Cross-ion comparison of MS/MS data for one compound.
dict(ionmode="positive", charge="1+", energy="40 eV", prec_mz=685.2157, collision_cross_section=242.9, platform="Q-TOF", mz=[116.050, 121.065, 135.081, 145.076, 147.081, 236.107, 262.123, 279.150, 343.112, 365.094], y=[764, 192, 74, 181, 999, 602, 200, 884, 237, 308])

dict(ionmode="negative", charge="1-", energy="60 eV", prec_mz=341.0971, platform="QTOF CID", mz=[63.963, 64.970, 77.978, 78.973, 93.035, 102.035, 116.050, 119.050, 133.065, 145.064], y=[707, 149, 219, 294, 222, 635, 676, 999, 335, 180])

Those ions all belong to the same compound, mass 342.1042 from 685.2157 as [2M+H]+; 342.1044 from 341.0971 as [M-H]-.
1. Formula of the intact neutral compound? C18H18N2O3S
2. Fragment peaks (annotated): from the [M-H]- precursor, 133.065 C9H9O-, 119.050 C8H7O-, 116.050 C8H6N-, 102.035 C7H4N-, 63.963 O2S-
3. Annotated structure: c1cccc2c1OC(CNS(=O)(=O)Cc1cccc(C#N)c1)C2C
